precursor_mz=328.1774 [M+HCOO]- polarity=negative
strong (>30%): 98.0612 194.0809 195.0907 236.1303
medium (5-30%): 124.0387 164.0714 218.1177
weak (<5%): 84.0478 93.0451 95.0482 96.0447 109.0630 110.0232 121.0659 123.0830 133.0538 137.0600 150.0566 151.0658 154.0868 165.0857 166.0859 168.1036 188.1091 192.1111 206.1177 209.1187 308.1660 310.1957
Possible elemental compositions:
C16H21N5 (-1.8 ppm), C15H25NO4 (+3.0 ppm), C16H26FNS (+7.8 ppm), C8H22FN7O3 (+8.4 ppm); 12 CHNOPSFCl formulas within 10 ppm
Elemental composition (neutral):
C15H25NO4
Can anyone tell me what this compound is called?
N-[(3-ethoxy-1-hydroxycyclobutyl)methyl]-6-oxaspiro[2.5]octane-1-carboxamide
Structure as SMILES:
C1C(OCC)CC1(O)CNC(=O)C1CC12CCOCC2
MS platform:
Bruker timsTOF Pro 2
Energy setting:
40 eV
Collision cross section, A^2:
181.7
